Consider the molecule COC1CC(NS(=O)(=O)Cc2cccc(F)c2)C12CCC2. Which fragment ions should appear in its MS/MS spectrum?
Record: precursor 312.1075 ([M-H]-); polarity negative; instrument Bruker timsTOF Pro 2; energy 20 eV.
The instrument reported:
109.046	24	C7H6F-
171.036	3	C7H9NO2S-
173.008	70	C7H6FO2S-
188.019	4	C7H7FNO2S-
252.050	2	C12H11FNO2S-
280.082	45	C14H15FNO2S-
312.108	100	C15H19FNO3S-
Ion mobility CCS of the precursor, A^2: 171.8
